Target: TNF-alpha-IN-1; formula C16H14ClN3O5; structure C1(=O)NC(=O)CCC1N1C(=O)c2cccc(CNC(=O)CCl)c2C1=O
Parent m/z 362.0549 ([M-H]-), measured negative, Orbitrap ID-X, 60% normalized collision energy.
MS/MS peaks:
Strong: 41.9981 [CNO-] | Medium: 185.0342; 173.0354 [C9H5N2O2-]; 61.9879
